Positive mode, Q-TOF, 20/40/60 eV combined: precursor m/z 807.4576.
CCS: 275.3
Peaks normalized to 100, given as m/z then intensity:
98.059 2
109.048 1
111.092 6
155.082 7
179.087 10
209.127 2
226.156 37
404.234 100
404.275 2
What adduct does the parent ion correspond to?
[2M+H]+
Formula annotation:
C22H30FN3O3
Anyone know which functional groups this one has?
amide; urea; benzene ring; piperidine; pyrrolidine; aryl fluoride
Identified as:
N-[4-(4-fluorophenyl)oxan-4-yl]-1-(pyrrolidine-1-carbonyl)piperidine-4-carboxamide
Canonical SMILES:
O=C(NC1(c2ccc(F)cc2)CCOCC1)C1CCN(C(=O)N2CCCC2)CC1
